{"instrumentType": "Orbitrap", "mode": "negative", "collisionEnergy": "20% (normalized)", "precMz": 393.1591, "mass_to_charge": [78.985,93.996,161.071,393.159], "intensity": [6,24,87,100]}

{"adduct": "[M-H]-", "neutral_mass": "394.1675", "candidate_formulas": "C18H26N4O4S (-2.8 ppm), C23H26ClF3 (-2.9 ppm), C10H28ClFN8O3S (-3.5 ppm); 56 CHNOPSFCl formulas within 5 ppm", "formula": "C18H26N4O4S", "smiles": "Cc1nn(CCNC(=O)C2CCN(S(C)(=O)=O)CC2)c(C)c1-c1ccco1"}
